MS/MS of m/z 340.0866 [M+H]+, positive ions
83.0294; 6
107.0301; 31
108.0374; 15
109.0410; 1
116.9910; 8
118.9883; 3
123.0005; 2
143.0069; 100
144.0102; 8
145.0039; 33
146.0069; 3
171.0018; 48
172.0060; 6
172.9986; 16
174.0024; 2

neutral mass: 339.0786
candidate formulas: C15H15ClFN3O3 (+2.1 ppm), C13H17ClF3N3S (+2.8 ppm), C18H11F2N3O2 (-7.7 ppm), C9H18N5O5PS (+8.0 ppm), C8H20ClF2N5OS2 (+8.1 ppm); 91 CHNOPSFCl formulas within 10 ppm
formula: C15H15ClFN3O3
precursor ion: C15H16ClFN3O3+
smiles: Cc1nnc(C2CN(C(=O)c3cc(C)c(F)cc3Cl)CCO2)o1
name: 4-(2-chloro-4-fluoro-5-methylbenzoyl)-2-(5-methyl-1,3,4-oxadiazol-2-yl)morpholine
instrument: Bruker timsTOF Pro 2
collision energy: 60 eV
ccs: 170.6
